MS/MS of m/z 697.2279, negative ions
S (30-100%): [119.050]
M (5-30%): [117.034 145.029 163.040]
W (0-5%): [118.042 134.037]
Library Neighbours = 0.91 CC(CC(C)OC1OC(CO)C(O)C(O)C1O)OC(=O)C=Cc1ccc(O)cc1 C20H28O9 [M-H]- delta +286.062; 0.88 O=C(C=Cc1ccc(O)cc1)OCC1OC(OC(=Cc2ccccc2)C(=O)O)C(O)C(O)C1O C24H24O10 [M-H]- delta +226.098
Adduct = [M-H]-
Neutral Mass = 698.2363
Formula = C39H38O12
Fragments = 163.040 C9H7O3-, 145.029 C9H5O2-, 119.050 C8H7O-, 117.034 C8H5O-
Diagnostic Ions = 163.040 = coumarate
Smiles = COc1cc(C(O)C(COC(=O)C=Cc2ccc(O)cc2)Oc2c(OC)cc(C=CCOC(=O)C=Cc3ccc(O)cc3)cc2OC)ccc1O
Name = Dadahol A
Reported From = Artocarpus lacucha, Artocarpus dadah
Instrument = Orbitrap ID-X
Collision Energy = NCE 60
